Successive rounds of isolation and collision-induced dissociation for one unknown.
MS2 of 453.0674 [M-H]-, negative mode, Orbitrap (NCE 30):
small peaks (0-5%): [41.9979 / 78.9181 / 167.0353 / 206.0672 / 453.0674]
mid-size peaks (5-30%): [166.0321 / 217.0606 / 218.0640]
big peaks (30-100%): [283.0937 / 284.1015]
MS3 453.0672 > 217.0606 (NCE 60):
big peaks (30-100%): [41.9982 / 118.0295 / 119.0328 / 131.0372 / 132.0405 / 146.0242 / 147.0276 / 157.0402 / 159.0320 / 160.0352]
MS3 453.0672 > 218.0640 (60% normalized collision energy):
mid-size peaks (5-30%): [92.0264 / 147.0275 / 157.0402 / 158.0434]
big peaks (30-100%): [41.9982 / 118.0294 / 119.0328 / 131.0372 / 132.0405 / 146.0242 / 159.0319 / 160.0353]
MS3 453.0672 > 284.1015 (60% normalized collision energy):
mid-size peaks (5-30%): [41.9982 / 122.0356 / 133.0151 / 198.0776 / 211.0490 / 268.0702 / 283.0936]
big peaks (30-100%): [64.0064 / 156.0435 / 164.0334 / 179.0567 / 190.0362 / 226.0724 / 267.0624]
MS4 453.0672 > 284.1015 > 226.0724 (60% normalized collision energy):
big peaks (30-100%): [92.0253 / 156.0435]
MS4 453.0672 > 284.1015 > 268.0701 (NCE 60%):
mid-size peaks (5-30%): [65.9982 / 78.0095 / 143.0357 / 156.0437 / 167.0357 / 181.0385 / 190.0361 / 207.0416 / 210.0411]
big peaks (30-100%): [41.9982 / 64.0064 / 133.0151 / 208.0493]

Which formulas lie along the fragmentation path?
C20H18BrN6O2- -(C7H6Br)-> C13H12N6O2- -(CH4)-> C12H8N6O2-
Question: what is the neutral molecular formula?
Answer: C20H19BrN6O2
Question: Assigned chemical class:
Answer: Imidazopyrimidines / Purines and purine derivatives
Question: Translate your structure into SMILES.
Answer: Cn1c(=O)c2c(nc(NCc3cccnc3)n2Cc2cccc(Br)c2)n(C)c1=O
